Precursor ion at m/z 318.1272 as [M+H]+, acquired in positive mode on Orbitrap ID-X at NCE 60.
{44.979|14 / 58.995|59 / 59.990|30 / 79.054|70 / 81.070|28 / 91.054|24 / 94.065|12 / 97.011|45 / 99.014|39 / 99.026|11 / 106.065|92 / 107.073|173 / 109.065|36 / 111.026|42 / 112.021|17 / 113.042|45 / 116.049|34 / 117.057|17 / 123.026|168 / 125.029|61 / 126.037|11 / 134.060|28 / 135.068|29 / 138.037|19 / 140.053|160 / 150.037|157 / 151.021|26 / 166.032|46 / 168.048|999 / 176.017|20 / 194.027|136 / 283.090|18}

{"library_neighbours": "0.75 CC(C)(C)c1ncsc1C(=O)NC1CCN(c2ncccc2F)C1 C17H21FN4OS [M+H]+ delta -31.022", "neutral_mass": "317.1198", "formula": "C16H19N3O2S", "fragments": "194.027 C9H8NO2S+, 168.048 C8H10NOS+, 150.037 C8H8NS+, 140.053 C7H10NS+, 123.026 C7H7S+, 107.073 C7H9N+, 106.065 C7H8N+, 79.054 C6H7+", "groups": "amide, urea, benzene ring, thiophene", "smiles": "CCc1c(C)sc(NC(=O)Nc2ccc(C)cc2)c1C(N)=O", "name": "4-ethyl-5-methyl-2-[(4-toluidinocarbonyl)amino]thiophene-3-carboxamide"}
